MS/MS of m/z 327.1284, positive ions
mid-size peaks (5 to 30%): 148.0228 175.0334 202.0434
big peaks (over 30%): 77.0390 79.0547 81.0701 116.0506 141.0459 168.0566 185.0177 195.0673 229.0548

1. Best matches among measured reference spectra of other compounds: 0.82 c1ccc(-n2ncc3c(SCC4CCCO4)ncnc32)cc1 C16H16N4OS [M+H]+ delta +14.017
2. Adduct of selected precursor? [M+H]+
3. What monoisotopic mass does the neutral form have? 326.1201
4. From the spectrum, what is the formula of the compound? C17H18N4OS
5. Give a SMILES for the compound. c1ccc(-n2ncc3c(SCC4CCCCO4)ncnc32)cc1
6. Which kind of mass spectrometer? Bruker timsTOF Pro 2
7. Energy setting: 60 eV
8. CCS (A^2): 177.0
